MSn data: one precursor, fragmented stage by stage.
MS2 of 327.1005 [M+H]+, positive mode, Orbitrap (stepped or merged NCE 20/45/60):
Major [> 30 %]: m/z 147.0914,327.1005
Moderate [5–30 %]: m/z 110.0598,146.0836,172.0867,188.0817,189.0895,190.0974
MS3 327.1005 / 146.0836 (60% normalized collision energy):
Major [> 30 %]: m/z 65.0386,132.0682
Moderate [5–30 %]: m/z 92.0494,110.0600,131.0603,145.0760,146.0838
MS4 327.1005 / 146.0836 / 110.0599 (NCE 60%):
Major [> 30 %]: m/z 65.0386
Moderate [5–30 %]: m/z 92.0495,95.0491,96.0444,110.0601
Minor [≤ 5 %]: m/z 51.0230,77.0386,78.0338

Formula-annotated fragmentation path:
C17H16ClN4O+, minus C8H6ClN2O gives C9H10N2+
Q: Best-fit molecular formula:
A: C17H15ClN4O
Q: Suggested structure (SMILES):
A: Cc1ccc2nc(C)c(C(=O)NN=Cc3cccc(Cl)c3)n2c1
